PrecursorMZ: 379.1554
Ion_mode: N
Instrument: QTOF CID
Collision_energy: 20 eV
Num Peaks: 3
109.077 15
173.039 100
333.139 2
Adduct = [M-H]-
Candidate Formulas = C16H24N6O3S (-1.0 ppm), C16H30ClN2O4P (-1.3 ppm), C13H28N6O3S2 (-9.9 ppm); 97 CHNOPSFCl formulas within 10 ppm
Formula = C16H24N6O3S
Precursor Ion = C16H23N6O3S-
Smiles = Cc1cc(N2CCCC(NS(=O)(=O)c3c[nH]c(C(C)C)n3)C2=O)n(C)n1
